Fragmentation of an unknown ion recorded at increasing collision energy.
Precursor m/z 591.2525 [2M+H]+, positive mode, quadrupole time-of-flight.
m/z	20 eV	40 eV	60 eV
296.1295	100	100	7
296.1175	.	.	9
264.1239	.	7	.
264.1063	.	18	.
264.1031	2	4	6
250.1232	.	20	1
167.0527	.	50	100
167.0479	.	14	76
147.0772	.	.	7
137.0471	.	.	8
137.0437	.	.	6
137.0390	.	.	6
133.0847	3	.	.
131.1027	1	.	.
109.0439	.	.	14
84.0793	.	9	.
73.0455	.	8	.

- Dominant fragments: 296.1295 C15H19FNO4+; 109.0439 C7H6F+
- Deduce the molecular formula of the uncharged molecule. C15H18FNO4
- Structure, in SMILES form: COCc1cc(C(=O)N2CCC(C)(C(=O)O)C2)ccc1F
